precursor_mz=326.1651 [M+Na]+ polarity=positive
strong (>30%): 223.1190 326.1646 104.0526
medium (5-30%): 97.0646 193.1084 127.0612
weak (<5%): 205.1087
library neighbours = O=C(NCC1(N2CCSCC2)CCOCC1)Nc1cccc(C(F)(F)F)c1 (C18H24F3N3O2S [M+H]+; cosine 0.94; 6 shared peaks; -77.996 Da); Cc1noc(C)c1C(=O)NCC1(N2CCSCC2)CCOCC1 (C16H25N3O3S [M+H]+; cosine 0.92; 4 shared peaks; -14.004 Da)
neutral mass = 303.1769
candidate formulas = C7H23F2N9S (-2.1 ppm), C9H21N9O3 (-2.8 ppm), C17H25N3S (-3.4 ppm); 10 CHNOPSFCl formulas within 5 ppm
formula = C17H25N3S
fragments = 223.1190 C13H16N2Na+
instrument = Orbitrap ID-X
collision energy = 20% (normalized)
